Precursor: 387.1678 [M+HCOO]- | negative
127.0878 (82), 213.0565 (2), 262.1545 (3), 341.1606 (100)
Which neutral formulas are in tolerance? C18H22N4O3 (+1.2 ppm), C12H28Cl2N6O (-1.7 ppm), C17H26O7 (+5.1 ppm), C15H28F2O4S (+5.7 ppm), C18H22F4N2 (-6.8 ppm); 49 CHNOPSFCl formulas within 10 ppm
Neutral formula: C18H22N4O3
Precursor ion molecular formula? C19H23N4O5-
2D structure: CNC(=O)C1CCN(C(=O)NCc2coc(-c3ccc(C)cc3)n2)C1
Which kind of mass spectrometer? Bruker timsTOF Pro 2
CE: 20 eV
Collision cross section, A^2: 204.1
